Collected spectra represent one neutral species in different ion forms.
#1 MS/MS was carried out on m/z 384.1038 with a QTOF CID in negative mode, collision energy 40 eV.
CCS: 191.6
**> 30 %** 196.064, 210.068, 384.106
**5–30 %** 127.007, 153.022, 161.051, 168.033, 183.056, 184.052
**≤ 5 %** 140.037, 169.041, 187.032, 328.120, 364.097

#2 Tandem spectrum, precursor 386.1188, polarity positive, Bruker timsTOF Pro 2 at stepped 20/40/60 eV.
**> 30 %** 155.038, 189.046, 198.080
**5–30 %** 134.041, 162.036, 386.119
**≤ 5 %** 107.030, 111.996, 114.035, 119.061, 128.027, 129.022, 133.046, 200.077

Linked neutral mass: 385.1111 from 384.1038 as [M-H]-, 385.1115 from 386.1188 as [M+H]+
Neutral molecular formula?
C19H17ClFN5O
Fragment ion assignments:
from the [M-H]- precursor, 210.068 C12H8N3O-, 184.052 C10H6N3O-, 161.051 C9H6FN2-, 153.022 C7H6ClN2-, 127.007 C5H4ClN2-
SMILES:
c1ccnc(N2CCN(C(=O)c3c[nH]nc3-c3ccccc3F)CC2)c1Cl
